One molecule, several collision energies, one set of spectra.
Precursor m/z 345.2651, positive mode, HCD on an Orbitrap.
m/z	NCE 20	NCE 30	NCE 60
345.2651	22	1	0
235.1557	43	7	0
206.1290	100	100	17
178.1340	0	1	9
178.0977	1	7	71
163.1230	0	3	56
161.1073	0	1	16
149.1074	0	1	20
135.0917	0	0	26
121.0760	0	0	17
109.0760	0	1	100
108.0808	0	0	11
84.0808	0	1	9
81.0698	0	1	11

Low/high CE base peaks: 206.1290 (C11H16N3O+) / 109.0760 (C6H9N2+).
Anyone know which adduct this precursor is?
[M+H]+
Note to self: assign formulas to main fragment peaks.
235.1557 C12H19N4O+; 206.1290 C11H16N3O+; 178.0977 C9H12N3O+; 163.1230 C10H15N2+; 161.1073 C10H13N2+; 149.1074 C9H13N2+; 135.0917 C8H11N2+; 121.0760 C7H9N2+
Proposed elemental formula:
C20H32N4O
Annotation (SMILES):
CCn1cc(C2CCN(C(=O)NCCC3=CCCCCC3)CC2)cn1
